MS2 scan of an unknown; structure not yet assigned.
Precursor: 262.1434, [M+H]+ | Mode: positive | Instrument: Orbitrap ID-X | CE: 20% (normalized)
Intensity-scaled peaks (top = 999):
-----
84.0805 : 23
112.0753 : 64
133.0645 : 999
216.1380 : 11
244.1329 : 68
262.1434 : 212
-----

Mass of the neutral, [M+H]+ basis: 262.1434 - 1.0073 = 261.1361 Da
There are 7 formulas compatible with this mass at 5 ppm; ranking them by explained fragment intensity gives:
C15H19NO3 -1.4 ppm, 100%
C8H16FN7O2 +4.5 ppm, 93%
C8H19N7OS -4.0 ppm, 13%
We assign C15H19NO3, which fits the MS/MS peaks best (-1.4 ppm; RDBE = 7).
Annotated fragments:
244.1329 C15H18NO2+, loss of water (H2O)
133.0645 C9H9O+, loss of C6H11NO2
112.0753 C6H10NO+, loss of C9H10O2
Product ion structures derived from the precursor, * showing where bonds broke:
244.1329 *C(=O)C1CCCN(C(=O)c2cc(C)cc(C)c2)C1
133.0645 *C(=O)c1cc(C)cc(C)c1
Final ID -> Cc1cc(C)cc(C(=O)N2CCCC(C(=O)O)C2)c1 | C15H19NO3
